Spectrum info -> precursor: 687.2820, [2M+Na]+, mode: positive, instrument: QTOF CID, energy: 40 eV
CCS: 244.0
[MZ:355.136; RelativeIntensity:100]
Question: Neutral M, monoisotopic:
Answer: 332.1460
Question: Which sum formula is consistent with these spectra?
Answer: C14H19F3N4O2
Question: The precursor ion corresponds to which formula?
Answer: C28H38F6N8NaO4+
